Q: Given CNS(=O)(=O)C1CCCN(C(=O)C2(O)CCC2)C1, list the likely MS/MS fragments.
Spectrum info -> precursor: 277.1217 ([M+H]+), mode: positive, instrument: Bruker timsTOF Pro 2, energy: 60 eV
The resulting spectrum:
80.051 87
84.082 999 C5H10N+
94.066 157 C6H8N+
108.082 110 C7H10N+
110.061 106 C6H8NO+
136.077 152 C8H10NO+
136.113 519 C9H14N+
164.108 521 C10H14NO+
Collision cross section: 154.9
